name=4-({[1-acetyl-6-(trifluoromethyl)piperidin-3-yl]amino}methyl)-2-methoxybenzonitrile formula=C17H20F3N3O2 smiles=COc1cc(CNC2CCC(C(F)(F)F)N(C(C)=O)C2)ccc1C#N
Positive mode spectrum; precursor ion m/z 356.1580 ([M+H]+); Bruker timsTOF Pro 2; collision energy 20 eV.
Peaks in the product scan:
(146.061,228)
(152.069,999) C6H9F3N+
(194.079,381) C8H11F3NO+
(314.148,308) C15H19F3N3O+
(356.159,463) C17H21F3N3O2+
CCS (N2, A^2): 187.0
